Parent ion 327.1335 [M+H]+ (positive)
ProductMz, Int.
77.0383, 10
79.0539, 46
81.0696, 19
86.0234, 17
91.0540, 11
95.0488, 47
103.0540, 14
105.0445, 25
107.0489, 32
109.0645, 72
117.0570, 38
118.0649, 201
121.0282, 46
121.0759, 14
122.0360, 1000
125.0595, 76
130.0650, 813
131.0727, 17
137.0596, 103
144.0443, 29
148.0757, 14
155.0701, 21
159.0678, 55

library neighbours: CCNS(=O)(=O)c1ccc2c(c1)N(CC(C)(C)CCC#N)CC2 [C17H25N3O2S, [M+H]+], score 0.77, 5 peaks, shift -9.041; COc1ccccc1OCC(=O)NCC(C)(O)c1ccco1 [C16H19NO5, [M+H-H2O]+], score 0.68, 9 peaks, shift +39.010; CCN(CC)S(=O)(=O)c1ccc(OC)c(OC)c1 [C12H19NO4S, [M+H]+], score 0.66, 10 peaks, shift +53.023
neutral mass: 326.1267
candidate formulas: C10H19F5N2O4 (-0.8 ppm), C18H18N2O4 (-1.3 ppm), C11H24ClN4O3P (-3.8 ppm), C8H20Cl2N10 (+3.9 ppm), C18H21ClF2O (+4.1 ppm); 28 CHNOPSFCl formulas within 5 ppm
formula: C18H18N2O4
precursor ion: C18H19N2O4+
fragments: 137.0596 C8H9O2+, 130.0650 C9H8N+, 125.0595 C7H9O2+, 122.0360 C7H6O2+, 118.0649 C8H8N+
smiles: COc1ccccc1OCC(=O)N1c2ccccc2CC1C(N)=O
instrument: Orbitrap ID-X
collision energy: 60% (normalized)
